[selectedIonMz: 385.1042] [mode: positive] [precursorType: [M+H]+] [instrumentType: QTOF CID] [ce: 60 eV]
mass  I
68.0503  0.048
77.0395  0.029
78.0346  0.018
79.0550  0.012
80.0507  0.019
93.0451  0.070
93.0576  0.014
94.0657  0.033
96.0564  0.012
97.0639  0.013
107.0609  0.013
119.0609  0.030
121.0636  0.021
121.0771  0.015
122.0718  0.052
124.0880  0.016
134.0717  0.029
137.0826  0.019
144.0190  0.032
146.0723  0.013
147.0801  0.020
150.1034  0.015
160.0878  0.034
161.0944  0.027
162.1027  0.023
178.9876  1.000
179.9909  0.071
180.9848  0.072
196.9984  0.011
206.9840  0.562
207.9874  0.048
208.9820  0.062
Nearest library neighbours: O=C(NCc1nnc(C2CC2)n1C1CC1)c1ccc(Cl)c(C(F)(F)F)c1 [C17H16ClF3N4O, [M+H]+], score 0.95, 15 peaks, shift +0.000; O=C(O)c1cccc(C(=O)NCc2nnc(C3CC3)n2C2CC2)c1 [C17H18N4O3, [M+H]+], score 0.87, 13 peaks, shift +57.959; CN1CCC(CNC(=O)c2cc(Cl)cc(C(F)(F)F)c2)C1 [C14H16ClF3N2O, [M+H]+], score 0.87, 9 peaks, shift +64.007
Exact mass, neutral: 384.0965
Neutral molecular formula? C17H16ClF3N4O
Annotated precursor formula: C17H17ClF3N4O+
Which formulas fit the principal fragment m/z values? 178.9876 C7H3ClF3+, 144.0190 C7H2N3O+, 122.0718 C6H8N3+, 93.0451 C5H5N2+
Report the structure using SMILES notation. O=C(NCc1nnc(C2CC2)n1C1CC1)c1cc(Cl)cc(C(F)(F)F)c1
